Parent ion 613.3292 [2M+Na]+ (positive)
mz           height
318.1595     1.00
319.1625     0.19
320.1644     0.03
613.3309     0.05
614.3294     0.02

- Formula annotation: C15H22FN3O2
- MS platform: Bruker timsTOF Pro 2
- Which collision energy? stepped 20/40/60 eV
- Collision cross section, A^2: 243.1
